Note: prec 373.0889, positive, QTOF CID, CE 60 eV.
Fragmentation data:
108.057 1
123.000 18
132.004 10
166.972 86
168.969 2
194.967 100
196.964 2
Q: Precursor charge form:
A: [M+H]+
Q: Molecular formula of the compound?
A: C18H17ClN4OS
Q: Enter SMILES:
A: C1CN(C(=O)c2sc3ccccc3c2Cl)CCN(c2cccnn2)C1
Q: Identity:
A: 1-(3-chloro-1-benzothiophene-2-carbonyl)-4-(pyridazin-3-yl)-1,4-diazepane
